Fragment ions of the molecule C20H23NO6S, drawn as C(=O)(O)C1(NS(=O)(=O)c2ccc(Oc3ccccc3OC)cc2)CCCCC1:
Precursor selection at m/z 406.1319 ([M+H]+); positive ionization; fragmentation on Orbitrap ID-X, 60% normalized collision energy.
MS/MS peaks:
strong (>30%): 98.0966
medium (5-30%): 81.0699 128.0624 156.0574 171.0814 184.0528 199.0763
weak (<5%): 56.0495 115.0546 141.0704 152.0625 153.0704 155.0612 168.0574 169.0656 217.0874 227.0831
